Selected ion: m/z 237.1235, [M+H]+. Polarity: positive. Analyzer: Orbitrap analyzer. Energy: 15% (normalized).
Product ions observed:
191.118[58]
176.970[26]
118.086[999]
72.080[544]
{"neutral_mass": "236.1161", "precursor_ion": "C12H17N2O3+", "fragments": "191.118 C11H15N2O+; 118.086 C5H12NO2+; 72.080 C4H10N+", "neutral_losses": "CH2O2 (formic acid (or H2O + CO)) to 191.118", "diagnostic_ions": "72.080 = valine immonium", "formula": "C12H16N2O3", "rdbe": "6", "name": "2-[(anilinocarbonyl)amino]-3-methylbutanoic acid", "smiles": "CC(C)C(NC(=O)Nc1ccccc1)C(=O)O"}
